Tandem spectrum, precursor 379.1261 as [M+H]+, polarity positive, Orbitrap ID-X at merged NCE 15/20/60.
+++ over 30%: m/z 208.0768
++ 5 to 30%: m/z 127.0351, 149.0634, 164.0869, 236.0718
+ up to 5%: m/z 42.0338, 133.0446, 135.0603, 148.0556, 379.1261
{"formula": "C19H17F3N2O3", "smiles": "COC(=O)N1CCc2ccc(F)cc2C1C(=O)NCc1c(F)cccc1F"}
